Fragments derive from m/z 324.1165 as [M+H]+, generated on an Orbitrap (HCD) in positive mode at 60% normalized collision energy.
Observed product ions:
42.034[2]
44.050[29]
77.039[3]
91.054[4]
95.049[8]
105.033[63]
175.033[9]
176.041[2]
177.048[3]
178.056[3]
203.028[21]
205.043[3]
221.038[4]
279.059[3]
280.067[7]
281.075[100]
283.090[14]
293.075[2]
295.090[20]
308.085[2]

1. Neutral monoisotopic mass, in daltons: 323.1092
2. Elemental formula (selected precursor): C18H18N3OS+
3. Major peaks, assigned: 295.090 C17H15N2OS+; 283.090 C16H15N2OS+; 281.075 C16H13N2OS+; 280.067 C16H12N2OS+; 203.028 C10H7N2OS+; 175.033 C9H7N2S+; 105.033 C7H5O+; 44.050 C2H6N+
4. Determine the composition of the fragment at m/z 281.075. C16H13N2OS+
5. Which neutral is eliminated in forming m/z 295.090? CH3N
6. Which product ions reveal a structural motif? 105.033 = benzoyl
7. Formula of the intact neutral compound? C18H17N3OS
8. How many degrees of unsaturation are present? 12
9. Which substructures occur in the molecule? ketone; tertiary amine; nitrile; thioether; benzene ring; pyridine
10. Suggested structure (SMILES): CN1CCc2nc(SCC(=O)c3ccccc3)c(C#N)cc2C1
